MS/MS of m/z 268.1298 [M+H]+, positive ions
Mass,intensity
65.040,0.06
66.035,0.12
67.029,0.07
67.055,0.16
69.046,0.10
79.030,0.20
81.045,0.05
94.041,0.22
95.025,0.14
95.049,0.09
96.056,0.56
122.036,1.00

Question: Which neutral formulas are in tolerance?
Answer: C9H18FN3O5 (-2.0 ppm), C12H17N3O4 (+2.3 ppm), C12H17F4NO (-7.9 ppm), C12H18ClN5 (-9.5 ppm); 16 CHNOPSFCl formulas within 10 ppm
Question: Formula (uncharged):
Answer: C12H17N3O4
Question: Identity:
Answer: 2-[3-(2-cyclobutyl-2-methoxyacetamido)-1H-pyrazol-1-yl]acetic acid
Question: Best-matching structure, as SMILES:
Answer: COC(C(=O)Nc1ccn(CC(=O)O)n1)C1CCC1
Question: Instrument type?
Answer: Bruker timsTOF Pro 2
Question: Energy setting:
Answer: 60 eV
Question: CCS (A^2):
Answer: 164.6
